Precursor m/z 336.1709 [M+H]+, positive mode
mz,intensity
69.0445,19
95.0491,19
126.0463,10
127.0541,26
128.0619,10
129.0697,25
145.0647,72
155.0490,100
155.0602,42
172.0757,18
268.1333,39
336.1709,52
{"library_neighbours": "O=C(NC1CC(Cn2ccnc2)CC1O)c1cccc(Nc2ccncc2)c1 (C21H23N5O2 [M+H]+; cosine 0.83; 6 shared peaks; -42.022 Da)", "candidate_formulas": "C13H26F4NO2P (-0.3 ppm), C20H21N3O2 (+0.7 ppm), C10H19F2N9O2 (+1.9 ppm), C10H22FN9OS (-4.7 ppm); 20 CHNOPSFCl formulas within 5 ppm", "formula": "C20H21N3O2", "groups": "amide; alcohol; benzene ring; imidazole", "smiles": "C1(Cn2ccnc2)CC(O)C(NC(=O)c2ccc3ccccc3c2)C1", "instrument": "Orbitrap ID-X, MSn scans merged into one pseudo-MS2", "collision_energy": "merged NCE 20/30/40/60"}
